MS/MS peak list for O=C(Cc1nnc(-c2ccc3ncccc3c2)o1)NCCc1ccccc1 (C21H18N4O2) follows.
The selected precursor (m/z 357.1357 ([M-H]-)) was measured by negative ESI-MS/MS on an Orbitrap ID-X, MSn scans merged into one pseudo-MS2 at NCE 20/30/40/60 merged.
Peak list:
large: 140.0505 183.0563 210.0671 357.1349 | medium: 41.9983 168.0567 187.0877 275.1192
